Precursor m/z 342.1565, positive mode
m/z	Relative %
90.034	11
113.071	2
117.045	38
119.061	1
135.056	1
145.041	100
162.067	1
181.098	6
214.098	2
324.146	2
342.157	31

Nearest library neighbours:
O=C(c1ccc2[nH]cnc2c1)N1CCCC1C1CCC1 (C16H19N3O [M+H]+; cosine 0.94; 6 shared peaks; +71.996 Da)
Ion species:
[M+H]+
Neutral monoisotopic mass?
341.1488
Give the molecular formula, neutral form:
C17H19N5O3
What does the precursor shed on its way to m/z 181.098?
C8H7N3O
Annotation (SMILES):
n1cc2c(C(=O)NC3COCC3Oc3cnn(CC)c3)cccc2[nH]1
Instrument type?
Bruker timsTOF Pro 2
CE:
stepped 20/40/60 eV
CCS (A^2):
178.2
